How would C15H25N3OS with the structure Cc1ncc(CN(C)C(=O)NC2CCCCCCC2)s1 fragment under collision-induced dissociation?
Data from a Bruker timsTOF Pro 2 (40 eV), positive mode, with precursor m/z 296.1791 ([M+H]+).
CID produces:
**low** 69.0702 [C5H9+], 70.9953, 73.0107, 75.0267, 85.0110, 114.0183
**mid** 68.0499 [C4H6N+], 143.0643 [C6H11N2S+], 296.1788 [C15H26N3OS+]
**high** 100.0223 [C4H6NS+], 102.0380, 112.0223 [C5H6NS+]
